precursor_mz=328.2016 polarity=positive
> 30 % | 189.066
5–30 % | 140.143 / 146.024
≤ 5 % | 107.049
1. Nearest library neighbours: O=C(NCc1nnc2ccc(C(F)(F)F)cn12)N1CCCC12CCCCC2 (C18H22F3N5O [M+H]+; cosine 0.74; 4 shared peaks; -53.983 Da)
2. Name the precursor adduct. [M+H]+
3. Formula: C19H25N3O2
4. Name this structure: 2-(decahydroisoquinolin-2-yl)-3-(2-hydroxyethyl)-3,4-dihydroquinazolin-4-one
5. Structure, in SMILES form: O=c1c2ccccc2nc(N2CCC3CCCCC3C2)n1CCO
6. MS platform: Orbitrap ID-X
7. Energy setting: NCE 45%
